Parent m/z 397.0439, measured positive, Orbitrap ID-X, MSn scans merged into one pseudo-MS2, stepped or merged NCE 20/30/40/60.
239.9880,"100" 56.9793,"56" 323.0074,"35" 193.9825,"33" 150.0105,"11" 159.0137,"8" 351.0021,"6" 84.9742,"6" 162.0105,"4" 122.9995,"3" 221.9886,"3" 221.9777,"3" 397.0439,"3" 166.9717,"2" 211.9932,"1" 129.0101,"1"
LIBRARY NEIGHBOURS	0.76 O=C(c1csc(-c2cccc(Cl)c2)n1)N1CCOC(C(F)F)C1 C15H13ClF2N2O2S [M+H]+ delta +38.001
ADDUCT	[M+H]+
CANDIDATE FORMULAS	C17H17ClN2O3S2 (-0.7 ppm), C12H14FN2O10P (-1.0 ppm), C12H20ClF2O6PS (-2.2 ppm), C10H14ClFN8O2S2 (+3.2 ppm), C18H18ClO4PS (+3.6 ppm); 122 CHNOPSFCl formulas within 5 ppm
FORMULA	C17H17ClN2O3S2
FRAGMENTS	323.0074 C14H12ClN2OS2+, 193.9825 C9H5ClNS+, 56.9793 C2HS+
NAME	ethyl 4-[2-(2-chlorophenyl)-1,3-thiazole-4-carbonyl]thiomorpholine-3-carboxylate
SMILES	CCOC(=O)C1CSCCN1C(=O)c1csc(-c2ccccc2Cl)n1
